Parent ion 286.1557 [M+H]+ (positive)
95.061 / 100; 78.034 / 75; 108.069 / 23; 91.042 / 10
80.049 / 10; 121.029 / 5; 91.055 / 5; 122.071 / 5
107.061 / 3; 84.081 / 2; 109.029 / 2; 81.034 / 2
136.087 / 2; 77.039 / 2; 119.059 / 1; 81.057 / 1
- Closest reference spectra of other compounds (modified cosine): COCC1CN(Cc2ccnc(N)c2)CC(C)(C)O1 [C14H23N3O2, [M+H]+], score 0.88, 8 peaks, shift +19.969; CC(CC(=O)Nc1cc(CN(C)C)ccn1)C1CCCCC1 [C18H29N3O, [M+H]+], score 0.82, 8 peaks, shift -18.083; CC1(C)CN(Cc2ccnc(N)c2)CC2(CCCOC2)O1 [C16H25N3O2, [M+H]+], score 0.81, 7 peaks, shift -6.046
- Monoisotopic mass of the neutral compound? 285.1477
- Formulas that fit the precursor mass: C9H19N9S (0.0 ppm), C16H19N3O2 (+2.4 ppm), C11H20ClN7 (+5.4 ppm); 20 CHNOPSFCl formulas within 10 ppm
- Which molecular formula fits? C16H19N3O2
- Product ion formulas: 122.071 C6H8N3+; 121.029 C7H5O2+; 108.069 C6H8N2+; 95.061 C5H7N2+; 91.055 C7H7+; 91.042 C6H5N+; 80.049 C5H6N+; 78.034 C5H4N+
- Functional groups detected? tertiary amine, benzene ring, pyridine
- Tentative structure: CN(Cc1ccnc(N)c1)CC1COc2ccccc2O1
- Which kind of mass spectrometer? Bruker timsTOF Pro 2
- CE: 60 eV
- CCS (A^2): 163.2
